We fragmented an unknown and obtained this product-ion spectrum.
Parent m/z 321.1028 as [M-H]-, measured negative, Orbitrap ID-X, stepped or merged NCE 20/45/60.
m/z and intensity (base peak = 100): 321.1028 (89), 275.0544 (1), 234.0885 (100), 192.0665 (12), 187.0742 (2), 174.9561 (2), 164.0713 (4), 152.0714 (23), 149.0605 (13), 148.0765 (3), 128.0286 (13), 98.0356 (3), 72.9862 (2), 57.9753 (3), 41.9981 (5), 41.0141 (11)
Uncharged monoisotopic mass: 322.1100
Deduce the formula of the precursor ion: C14H17N4O3S-
Peak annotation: 152.0714 C8H10NO2-; 149.0605 C9H9O2-; 128.0286 C4H6N3S-
Deduce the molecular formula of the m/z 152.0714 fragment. C8H10NO2-
Interpret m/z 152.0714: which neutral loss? C6H7N3OS
Is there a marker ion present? 41.9981 = cyanate
What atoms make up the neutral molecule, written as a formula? C14H18N4O3S
Total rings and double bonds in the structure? 8
Q: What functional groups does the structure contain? amide; imide
Structure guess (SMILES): C1CCCC2C(=O)N(CC(=O)Nc3nnc(CC)s3)C(=O)C12
